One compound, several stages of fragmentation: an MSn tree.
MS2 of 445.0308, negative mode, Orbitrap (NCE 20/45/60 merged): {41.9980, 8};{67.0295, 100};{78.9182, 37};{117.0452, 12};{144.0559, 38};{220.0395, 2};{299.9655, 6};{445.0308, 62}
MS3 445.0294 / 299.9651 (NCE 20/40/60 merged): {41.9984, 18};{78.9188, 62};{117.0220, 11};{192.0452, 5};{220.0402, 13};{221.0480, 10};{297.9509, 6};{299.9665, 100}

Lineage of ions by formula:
C22H14BrN4O2-, minus C8H7N3 gives C14H7BrNO2-
The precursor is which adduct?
[M-H]-
Anyone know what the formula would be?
C22H15BrN4O2
Q: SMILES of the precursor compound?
O=C(Nc1ccc(C(=O)c2ccc(Br)cc2)cc1)c1ccc(-n2cccn2)nc1
